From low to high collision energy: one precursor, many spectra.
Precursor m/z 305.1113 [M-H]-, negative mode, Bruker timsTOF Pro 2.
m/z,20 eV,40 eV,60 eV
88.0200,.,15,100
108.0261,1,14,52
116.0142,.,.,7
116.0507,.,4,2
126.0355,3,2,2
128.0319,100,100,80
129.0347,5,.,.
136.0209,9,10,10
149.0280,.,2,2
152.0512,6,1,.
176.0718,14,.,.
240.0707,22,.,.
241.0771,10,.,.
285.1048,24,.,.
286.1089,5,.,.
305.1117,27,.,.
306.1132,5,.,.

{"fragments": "285.1048 C16H14FN2O2-, 240.0707 C14H9FN2O-, 176.0718 C10H10NO2-, 136.0209 C7H3FNO-, 128.0319 C6H4F2N-", "formula": "C16H16F2N2O2", "smiles": "C(=O)(CN(CCO)c1ccccc1)Nc1ccc(F)cc1F"}
